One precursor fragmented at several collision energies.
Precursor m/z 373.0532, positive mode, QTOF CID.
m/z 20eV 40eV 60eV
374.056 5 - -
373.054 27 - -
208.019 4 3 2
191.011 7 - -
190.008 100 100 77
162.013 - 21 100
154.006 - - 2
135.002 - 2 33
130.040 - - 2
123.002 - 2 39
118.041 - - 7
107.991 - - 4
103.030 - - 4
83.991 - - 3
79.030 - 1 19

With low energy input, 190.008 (C8H4N3OS+) is the prominent product ion; with high energy input, 162.013 (C7H4N3S+) is.
1. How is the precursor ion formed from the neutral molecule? [M+H]+
2. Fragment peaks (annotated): 190.008 C8H4N3OS+; 162.013 C7H4N3S+; 123.002 C5H3N2S+
3. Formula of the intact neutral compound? C17H13ClN4O2S
4. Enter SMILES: c1(-c2nc(C(=O)N3CC(C)Oc4ccc(Cl)cc43)cs2)cnccn1
